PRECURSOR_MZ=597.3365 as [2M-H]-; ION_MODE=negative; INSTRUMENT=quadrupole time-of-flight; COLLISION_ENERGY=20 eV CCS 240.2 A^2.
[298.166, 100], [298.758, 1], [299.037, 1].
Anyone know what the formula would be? C15H25NO5
